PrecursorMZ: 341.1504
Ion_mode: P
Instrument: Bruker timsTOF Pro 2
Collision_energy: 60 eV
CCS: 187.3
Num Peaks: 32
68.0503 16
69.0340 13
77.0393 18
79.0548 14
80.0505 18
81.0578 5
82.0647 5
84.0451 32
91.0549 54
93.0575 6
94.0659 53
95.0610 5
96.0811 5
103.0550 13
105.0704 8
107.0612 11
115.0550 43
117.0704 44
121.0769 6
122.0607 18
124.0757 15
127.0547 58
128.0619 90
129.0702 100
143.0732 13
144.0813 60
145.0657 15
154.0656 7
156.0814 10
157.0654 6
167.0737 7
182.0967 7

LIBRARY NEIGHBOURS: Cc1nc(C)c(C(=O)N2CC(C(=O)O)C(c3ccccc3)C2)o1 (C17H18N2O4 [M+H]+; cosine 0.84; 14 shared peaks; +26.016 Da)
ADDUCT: [M+H]+
CANDIDATE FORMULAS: C22H19F3 (-2.2 ppm), C19H20N2O4 (+2.4 ppm), C9H18F6N6O (-4.4 ppm); 62 CHNOPSFCl formulas within 10 ppm
FORMULA: C19H20N2O4
FRAGMENTS: 144.0813 C10H10N+, 129.0702 C10H9+, 128.0619 C10H8+
DIAGNOSTIC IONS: 91.0549 = benzyl/tropylium, 77.0393 = phenyl
RDBE: 11
SMILES: Cc1nc(C2CC2)oc1C(=O)N1CC(C(=O)O)C(c2ccccc2)C1
